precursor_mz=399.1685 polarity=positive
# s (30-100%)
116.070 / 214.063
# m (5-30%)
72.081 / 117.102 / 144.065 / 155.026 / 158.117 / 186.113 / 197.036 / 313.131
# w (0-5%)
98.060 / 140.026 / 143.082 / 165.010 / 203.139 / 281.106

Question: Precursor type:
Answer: [M+H]+
Question: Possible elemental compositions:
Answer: C19H27ClN2O5 (+0.9 ppm), C15H20F2N8O3 (-3.6 ppm), C17H23F5N2O3 (-4.2 ppm), C13H27F4N2O5P (+4.7 ppm); 60 CHNOPSFCl formulas within 5 ppm
Question: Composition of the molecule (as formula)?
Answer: C19H27ClN2O5
Question: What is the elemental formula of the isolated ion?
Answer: C19H28ClN2O5+
Question: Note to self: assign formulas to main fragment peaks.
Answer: 214.063 C10H13ClNO2+, 197.036 C10H10ClO2+, 155.026 C8H8ClO+, 144.065 C6H10NO3+, 116.070 C5H10NO2+
Question: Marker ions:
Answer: 72.081 = valine immonium
Question: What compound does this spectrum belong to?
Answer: (S,S)-Valifenalate
Question: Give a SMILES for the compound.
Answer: COC(=O)CC(NC(=O)C(NC(=O)OC(C)C)C(C)C)c1ccc(Cl)cc1
Question: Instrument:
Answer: Orbitrap ID-X
Question: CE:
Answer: 20% (normalized)
